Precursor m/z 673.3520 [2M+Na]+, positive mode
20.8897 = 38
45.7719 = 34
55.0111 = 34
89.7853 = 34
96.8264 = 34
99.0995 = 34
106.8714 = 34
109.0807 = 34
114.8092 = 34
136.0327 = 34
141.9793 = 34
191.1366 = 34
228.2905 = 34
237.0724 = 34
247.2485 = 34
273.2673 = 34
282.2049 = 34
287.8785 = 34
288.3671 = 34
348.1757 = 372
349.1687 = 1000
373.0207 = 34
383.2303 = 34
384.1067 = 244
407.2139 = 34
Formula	C16H24FN3O3
Instrument	Bruker timsTOF Pro 2
Collision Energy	stepped 20/40/60 eV
Ccs	245.6
